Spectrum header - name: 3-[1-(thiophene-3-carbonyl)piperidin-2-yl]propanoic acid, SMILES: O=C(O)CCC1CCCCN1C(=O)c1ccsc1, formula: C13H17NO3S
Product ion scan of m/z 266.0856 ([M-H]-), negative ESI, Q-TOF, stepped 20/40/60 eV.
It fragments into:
82.9963  791
138.0914  20
193.0565  63
222.0960  617
266.0861  999
